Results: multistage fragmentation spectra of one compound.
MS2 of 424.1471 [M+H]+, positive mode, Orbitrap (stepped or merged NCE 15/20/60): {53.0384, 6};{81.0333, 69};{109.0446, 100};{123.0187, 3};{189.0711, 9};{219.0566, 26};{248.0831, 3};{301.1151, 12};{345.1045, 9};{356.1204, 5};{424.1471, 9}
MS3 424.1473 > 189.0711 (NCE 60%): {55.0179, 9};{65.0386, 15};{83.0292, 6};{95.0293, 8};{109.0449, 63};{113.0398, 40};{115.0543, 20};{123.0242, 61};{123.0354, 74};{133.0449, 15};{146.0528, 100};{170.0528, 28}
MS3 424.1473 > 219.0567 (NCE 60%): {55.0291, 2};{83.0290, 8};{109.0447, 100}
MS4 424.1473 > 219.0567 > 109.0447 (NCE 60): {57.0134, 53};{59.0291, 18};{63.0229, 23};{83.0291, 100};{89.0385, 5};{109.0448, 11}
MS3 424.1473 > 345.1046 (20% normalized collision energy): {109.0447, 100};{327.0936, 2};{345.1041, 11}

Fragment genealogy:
C23H20F2N3O3+ -(C12H12FNO)-> C11H8FN2O2+ -(C4H2N2O2)-> C7H6F+
Q: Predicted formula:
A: C23H19F2N3O3
Q: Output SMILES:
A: O=C(NCc1ccco1)c1cn(Cc2ccc(F)cc2)nc1OCc1ccc(F)cc1
